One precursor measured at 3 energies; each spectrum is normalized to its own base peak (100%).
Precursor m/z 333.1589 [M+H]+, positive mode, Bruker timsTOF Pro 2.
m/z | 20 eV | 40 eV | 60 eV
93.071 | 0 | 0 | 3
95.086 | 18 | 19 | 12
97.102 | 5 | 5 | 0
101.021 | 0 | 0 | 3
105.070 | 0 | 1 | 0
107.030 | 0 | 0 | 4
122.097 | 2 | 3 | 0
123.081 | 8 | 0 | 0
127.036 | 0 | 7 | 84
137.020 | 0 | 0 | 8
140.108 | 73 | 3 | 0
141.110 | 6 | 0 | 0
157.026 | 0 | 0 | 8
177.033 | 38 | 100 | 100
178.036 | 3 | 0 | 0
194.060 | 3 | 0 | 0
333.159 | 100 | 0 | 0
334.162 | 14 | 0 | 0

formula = C16H20F4N2O
smiles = NC(=O)C1CCC(CNCc2ccc(F)c(C(F)(F)F)c2)CC1
